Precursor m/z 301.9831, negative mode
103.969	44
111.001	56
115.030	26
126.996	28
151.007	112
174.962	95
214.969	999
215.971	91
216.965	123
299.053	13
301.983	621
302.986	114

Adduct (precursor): [M-H]-
What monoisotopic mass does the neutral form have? 302.9903
Provide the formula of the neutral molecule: C10H10ClN3O2S2
Connectivity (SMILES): Clc1ccc(S(=O)(=O)Nc2nnc(CC)s2)cc1
MS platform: Bruker timsTOF Pro 2
CE: stepped 20/40/60 eV
CCS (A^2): 164.0
